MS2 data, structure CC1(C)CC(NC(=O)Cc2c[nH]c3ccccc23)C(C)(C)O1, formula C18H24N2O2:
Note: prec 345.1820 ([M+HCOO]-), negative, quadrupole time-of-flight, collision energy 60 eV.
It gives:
128.0509: 1.000
130.0657: 0.659
300.1784: 0.176
